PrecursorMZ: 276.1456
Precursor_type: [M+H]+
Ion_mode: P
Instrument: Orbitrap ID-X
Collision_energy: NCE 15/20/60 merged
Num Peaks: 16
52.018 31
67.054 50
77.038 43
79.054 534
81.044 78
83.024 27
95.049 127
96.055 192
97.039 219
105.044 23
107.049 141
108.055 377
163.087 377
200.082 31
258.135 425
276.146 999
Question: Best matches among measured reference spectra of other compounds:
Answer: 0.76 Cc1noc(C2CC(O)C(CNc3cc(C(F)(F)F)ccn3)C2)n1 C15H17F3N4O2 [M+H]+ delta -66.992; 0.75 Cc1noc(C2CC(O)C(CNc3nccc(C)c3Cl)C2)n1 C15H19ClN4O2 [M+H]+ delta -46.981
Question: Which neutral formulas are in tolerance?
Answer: C13H17N5O2 (+0.4 ppm), C13H25NOS2 (+2.1 ppm), C8H18ClN9 (+3.5 ppm), C10H18FN5O3 (-3.8 ppm); 6 CHNOPSFCl formulas within 5 ppm
Question: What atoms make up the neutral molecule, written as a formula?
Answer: C13H17N5O2
Question: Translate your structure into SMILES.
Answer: Cc1noc(C2CC(O)C(CNc3cnccn3)C2)n1
